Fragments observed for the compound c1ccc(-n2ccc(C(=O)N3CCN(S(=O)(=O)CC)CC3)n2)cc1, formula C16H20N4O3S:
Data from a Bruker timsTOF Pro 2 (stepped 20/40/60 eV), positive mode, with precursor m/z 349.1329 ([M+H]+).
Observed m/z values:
ion at 89.039, 3
ion at 116.050, 17
ion at 142.053, 8
ion at 171.056, 100 "C10H7N2O+"
ion at 349.133, 24 "C16H21N4O3S+"
